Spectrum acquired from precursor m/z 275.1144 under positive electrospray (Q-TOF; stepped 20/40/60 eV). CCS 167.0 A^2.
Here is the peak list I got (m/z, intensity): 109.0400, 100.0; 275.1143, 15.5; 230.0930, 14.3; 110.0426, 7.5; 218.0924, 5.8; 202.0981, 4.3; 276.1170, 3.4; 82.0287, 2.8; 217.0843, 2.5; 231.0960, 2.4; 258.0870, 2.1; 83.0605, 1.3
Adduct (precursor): [M+H]+
Neutral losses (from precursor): CH3NO (formamide (or NH3 + CO)) to 230.0930
Which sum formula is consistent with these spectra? C13H14N4O3
Substructures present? amide, benzene ring, pyrazole
Top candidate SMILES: Cn1cc(C(=O)Nc2ccc(OCC(N)=O)cc2)cn1
Annotated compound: N-[4-(carbamoylmethoxy)phenyl]-1-methyl-1H-pyrazole-4-carboxamide
